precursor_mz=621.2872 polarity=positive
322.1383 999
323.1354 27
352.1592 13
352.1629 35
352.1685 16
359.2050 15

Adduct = [2M+Na]+
Formula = C14H17N7O
Precursor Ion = C28H34N14NaO2+
Fragments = 322.1383 C14H17N7NaO+
Instrument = Bruker timsTOF Pro 2
Collision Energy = 20 eV
Ccs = 264.1
